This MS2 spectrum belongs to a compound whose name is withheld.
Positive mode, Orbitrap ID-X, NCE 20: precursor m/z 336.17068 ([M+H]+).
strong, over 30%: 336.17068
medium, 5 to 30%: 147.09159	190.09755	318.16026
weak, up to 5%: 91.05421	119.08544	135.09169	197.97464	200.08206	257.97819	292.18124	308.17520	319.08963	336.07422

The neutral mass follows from [M+H]+ as 336.17068 - 1.0073 = 335.1634 Da.
19 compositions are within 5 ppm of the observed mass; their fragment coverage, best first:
C20H21N3O2 +0.1 ppm, 95%
C17H22FN3O3 -3.3 ppm, 81%
C15H22ClN7 +2.6 ppm, 76%
C13H18FN9O +4.7 ppm, 76%
Consensus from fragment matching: C20H21N3O2 (+0.1 ppm error, RDBE 12).
MS2 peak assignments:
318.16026 C20H20N3O+, loss of water (H2O)
190.09755 C10H12N3O+, loss of C10H10O
147.09159 C9H11N2+, loss of C11H11NO2
119.08544 C9H11+, loss of C11H11N3O2
Rough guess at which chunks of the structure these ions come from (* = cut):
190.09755 *Nc1c(C)nc2ccc(C)cn2c1=O
119.08544 *C(CC)c1ccccc1
Answer: C20H21N3O2, CCC(C(=O)Nc1c(C)nc2ccc(C)cn2c1=O)c1ccccc1
